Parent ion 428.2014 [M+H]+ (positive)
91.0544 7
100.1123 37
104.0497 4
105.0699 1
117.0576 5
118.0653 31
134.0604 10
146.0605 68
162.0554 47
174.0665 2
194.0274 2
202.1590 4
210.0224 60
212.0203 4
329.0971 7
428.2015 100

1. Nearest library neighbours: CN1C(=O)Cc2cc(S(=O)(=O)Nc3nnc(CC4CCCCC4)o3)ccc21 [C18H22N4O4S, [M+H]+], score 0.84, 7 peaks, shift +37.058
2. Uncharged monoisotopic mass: 427.1930
3. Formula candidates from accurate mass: C20H36ClF2NS2 (-1.1 ppm), C23H29N3O3S (+2.7 ppm), C11H29F4N9S2 (+4.2 ppm); 121 CHNOPSFCl formulas within 10 ppm
4. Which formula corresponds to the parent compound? C23H29N3O3S
5. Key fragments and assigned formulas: 210.0224 C9H8NO3S+; 146.0605 C9H8NO+; 134.0604 C8H8NO+; 118.0653 C8H8N+; 100.1123 C6H14N+
6. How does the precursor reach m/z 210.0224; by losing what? C14H22N2
7. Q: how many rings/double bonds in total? 11
8. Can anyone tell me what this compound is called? N-[2-(4-methylpiperidin-1-yl)-2-phenylethyl]-2-oxo-1,2,3,4-tetrahydroquinoline-6-sulfonamide
9. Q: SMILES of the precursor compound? C1CC(C)CCN1C(CNS(=O)(=O)c1ccc2c(c1)CCC(=O)N2)c1ccccc1
10. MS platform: Bruker timsTOF Pro 2
11. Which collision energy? stepped 20/40/60 eV
12. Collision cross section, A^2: 209.0
